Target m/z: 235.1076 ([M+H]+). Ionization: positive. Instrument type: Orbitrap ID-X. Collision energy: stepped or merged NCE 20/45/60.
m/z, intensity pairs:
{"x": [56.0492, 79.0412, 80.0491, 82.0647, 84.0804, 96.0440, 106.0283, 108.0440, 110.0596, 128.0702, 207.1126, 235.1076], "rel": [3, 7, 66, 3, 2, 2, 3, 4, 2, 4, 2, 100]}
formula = C12H14N2O3
smiles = O=C(c1ccncc1)N1CCCC(C(=O)O)C1
